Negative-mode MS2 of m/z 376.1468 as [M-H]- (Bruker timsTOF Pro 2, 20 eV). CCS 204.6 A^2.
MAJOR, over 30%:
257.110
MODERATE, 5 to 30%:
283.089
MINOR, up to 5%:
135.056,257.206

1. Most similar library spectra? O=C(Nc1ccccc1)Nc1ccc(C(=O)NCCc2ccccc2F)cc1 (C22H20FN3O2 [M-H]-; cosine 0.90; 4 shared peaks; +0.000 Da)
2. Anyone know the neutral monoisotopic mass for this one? 377.1540
3. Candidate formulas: C22H20FN3O2 (+0.3 ppm), C15H25F5NO2P (-0.6 ppm), C18H16FN9 (+7.4 ppm); 94 CHNOPSFCl formulas within 10 ppm
4. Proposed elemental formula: C22H20FN3O2
5. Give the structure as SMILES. O=C(Nc1ccccc1)Nc1ccc(C(=O)NCCc2cccc(F)c2)cc1
